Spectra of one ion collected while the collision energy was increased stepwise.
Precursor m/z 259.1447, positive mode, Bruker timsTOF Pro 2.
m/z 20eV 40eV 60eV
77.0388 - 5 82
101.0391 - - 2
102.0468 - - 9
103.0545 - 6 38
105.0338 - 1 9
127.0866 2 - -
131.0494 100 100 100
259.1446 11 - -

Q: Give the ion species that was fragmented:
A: [M+H]+
Q: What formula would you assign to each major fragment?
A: 131.0494 C9H7O+, 103.0545 C8H7+, 77.0388 C6H5+
Q: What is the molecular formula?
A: C15H18N2O2
Q: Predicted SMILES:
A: CC1CN(Cc2cc3ccccc3o2)CC1C(N)=O
